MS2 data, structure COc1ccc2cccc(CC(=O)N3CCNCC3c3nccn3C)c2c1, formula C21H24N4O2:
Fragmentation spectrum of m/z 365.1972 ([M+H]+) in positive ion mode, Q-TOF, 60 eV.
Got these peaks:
# high (above 30% of base peak)
83.0604 [C4H7N2+] 171.0811 [C12H11O+]
# mid (5-30%)
71.0604 [C3H7N2+] 85.0761 [C4H9N2+] 97.0763 [C5H9N2+] 107.0606 [C6H7N2+] 128.0623 [C10H8+] 156.0573
# low (below 5%)
95.0603 [C5H7N2+] 109.0761 [C6H9N2+] 124.0869 [C6H10N3+] 136.0872 [C7H10N3+] 141.0699 [C11H9+] 239.1184 [C15H15N2O+]
CCS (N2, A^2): 181.4
